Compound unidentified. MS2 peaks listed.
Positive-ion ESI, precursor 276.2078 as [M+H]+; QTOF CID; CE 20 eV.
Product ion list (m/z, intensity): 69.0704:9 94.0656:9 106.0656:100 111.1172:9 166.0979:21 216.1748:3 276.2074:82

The [M+H]+ assignment implies a neutral mass of 276.2078 - 1.0073 = 275.2005 Da.
Considering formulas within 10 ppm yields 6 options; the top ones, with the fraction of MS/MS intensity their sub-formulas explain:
C13H26FN3O2 -1.4 ppm, 12%
C16H25N3O +2.8 ppm, 100%
C9H22FN9 +8.4 ppm, 17%
m/z 216.1748 unexplained by C9H22FN9; explained by C16H25N3O as C15H22N+.
Best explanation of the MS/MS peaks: C16H25N3O (+2.8 ppm, RDBE 6).
Major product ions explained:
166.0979 C8H12N3O+, loss of C8H14
111.1172 C8H15+, loss of C8H11N3O
106.0656 C7H8N+, loss of C9H18N2O
94.0656 C6H8N+, loss of C10H18N2O
69.0704 C5H9+, loss of C11H17N3O
Bond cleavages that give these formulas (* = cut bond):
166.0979 *Nc1ccc(CNC(N)=O)cc1
111.1172 *CC1CCCCC1C
94.0656 *Nc1ccc(*)cc1
69.0704 *CCCC(*)C
In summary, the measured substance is CC1CCCCC1CNc1ccc(CNC(N)=O)cc1, of composition C16H25N3O.
